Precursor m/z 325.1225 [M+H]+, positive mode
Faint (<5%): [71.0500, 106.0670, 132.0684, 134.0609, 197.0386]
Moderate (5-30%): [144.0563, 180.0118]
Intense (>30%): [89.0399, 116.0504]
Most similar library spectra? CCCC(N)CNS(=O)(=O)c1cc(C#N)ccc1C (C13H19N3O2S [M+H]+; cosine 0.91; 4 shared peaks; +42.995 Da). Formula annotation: C15H20N2O4S. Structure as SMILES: Cc1cccc(S(=O)(=O)NC(C)COC2CCOC2)c1C#N. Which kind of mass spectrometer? Bruker timsTOF Pro 2. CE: 60 eV. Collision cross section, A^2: 170.5.
